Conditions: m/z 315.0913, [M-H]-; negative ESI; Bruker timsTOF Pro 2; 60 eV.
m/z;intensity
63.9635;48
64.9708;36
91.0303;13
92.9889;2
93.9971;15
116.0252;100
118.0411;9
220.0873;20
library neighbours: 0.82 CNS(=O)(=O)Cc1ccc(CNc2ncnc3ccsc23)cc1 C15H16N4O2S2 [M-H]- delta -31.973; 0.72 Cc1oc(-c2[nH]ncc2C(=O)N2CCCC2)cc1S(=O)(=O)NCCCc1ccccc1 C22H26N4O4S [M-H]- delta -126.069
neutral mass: 316.0994
formula: C15H16N4O2S
smiles: CNS(=O)(=O)Cc1ccc(CNc2ccc(C#N)cn2)cc1
